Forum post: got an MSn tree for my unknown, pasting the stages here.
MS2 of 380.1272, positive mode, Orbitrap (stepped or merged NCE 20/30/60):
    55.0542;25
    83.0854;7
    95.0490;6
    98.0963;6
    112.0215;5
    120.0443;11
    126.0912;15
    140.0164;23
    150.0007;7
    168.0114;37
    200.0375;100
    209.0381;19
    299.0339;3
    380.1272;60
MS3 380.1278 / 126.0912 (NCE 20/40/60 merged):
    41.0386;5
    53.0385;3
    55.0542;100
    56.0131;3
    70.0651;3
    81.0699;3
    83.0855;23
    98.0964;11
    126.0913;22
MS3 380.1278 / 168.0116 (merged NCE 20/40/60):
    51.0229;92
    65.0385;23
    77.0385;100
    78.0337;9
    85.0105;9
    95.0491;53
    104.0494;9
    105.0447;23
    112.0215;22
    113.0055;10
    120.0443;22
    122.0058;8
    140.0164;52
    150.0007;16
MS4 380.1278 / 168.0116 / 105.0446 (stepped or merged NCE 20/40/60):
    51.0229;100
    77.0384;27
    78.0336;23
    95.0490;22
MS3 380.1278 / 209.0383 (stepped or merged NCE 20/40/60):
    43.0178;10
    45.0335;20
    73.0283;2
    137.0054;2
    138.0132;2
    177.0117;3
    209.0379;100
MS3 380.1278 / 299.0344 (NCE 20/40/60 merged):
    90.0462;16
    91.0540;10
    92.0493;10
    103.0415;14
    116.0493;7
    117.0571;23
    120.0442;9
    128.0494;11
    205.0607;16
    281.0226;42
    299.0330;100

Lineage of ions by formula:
C17H22N3O5S+, minus C10H10N2O4S gives C7H12NO+
C17H22N3O5S+, minus C10H16N2O3 gives C7H6NO2S+
C17H22N3O5S+, minus C3H13O2 gives C14H9N3O3S+
{"adduct": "[M+H]+", "formula": "C17H21N3O5S", "smiles": "C1CCCCCN1C(=O)C1=NN(CC(=O)OC)c2ccccc2S1(=O)=O", "name": "METHYL [3-(1-AZEPANYLCARBONYL)-4,4-DIOXIDO-1H-4,1,2-BENZOTHIADIAZIN-1-YL]ACETATE"}
